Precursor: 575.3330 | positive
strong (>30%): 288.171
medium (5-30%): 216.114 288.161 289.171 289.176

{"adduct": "[2M+H]+", "neutral_mass": "287.1634", "formula": "C16H21N3O2", "precursor_ion": "C32H43N6O4+", "fragments": "288.171 C16H22N3O2+; 216.114 C12H14N3O+", "smiles": "Cc1nc2ccc(C(=O)N3CCOCCC3C)cc2n1C", "instrument": "Bruker timsTOF Pro 2", "collision_energy": "60 eV", "ccs": "239.9"}
